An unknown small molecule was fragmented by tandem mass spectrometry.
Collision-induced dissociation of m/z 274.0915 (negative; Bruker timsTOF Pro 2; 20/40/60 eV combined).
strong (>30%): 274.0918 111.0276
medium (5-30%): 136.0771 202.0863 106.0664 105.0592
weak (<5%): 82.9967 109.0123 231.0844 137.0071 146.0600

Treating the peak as [M-H]- leaves a neutral of 274.0915 + 1.0073 = 275.0988 Da.
My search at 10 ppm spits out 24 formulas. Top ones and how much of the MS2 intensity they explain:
C6H19FN5O2PS +2.4 ppm, 98%
C15H17NO2S +2.8 ppm, 99%
C10H18ClN5S +5.9 ppm, 98%
C8H14FN7OS +8.4 ppm, 100%
The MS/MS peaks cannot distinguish C15H17NO2S from C8H14FN7OS. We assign C15H17NO2S (+2.8 ppm error, RDBE 8).
Taking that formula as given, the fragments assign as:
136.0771 C8H10NO-, loss of C7H6OS
111.0276 C6H7S-, loss of C9H9NO2
106.0664 C7H8N-, loss of C8H8O2S
105.0592 C7H7N-, loss of C8H9O2S
82.9967 C4H3S-, loss of C11H13NO2
Here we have N-[3-(methoxymethyl)phenyl]-3-(thiophen-2-yl)propanamide, C15H17NO2S, whose SMILES is COCc1cccc(NC(=O)CCc2cccs2)c1.
